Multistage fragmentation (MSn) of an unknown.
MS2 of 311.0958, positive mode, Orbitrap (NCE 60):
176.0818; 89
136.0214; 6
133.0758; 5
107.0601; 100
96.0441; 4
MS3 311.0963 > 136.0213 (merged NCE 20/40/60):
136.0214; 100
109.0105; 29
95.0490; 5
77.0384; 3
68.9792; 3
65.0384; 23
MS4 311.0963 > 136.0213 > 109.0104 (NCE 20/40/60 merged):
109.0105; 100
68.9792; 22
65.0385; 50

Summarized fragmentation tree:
C16H15N4OS+ -(C9H9N3O)-> C7H6NS+ -(CHN)-> C6H5S+
Adduct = [M+H]+
Formula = C16H14N4OS
Smiles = O=C(NC1CN(c2ccccn2)C1)c1nc2ccccc2s1
